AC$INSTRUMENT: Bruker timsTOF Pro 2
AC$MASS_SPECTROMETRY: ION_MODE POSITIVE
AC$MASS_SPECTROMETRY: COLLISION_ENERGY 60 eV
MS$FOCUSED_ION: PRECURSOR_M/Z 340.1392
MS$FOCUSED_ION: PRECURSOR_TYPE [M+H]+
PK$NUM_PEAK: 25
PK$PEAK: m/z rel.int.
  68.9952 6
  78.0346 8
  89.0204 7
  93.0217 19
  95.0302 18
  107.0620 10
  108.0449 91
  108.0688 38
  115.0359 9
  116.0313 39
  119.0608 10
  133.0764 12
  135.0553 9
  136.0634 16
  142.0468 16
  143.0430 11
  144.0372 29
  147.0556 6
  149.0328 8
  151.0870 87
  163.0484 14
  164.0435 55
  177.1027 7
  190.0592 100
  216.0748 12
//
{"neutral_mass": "339.1307", "candidate_formulas": "C15H16F3N5O (+3.6 ppm), C16H25Cl2F2N (-3.8 ppm), C12H25N3O4S2 (+9.7 ppm); 47 CHNOPSFCl formulas within 10 ppm", "formula": "C15H16F3N5O", "fragments": "190.0592 C7H7F3N3+, 151.0870 C8H11N2O+, 108.0449 C6H6NO+", "smiles": "COc1ccnc(N2CCN(c3ccc(C(F)(F)F)nn3)CC2)c1"}
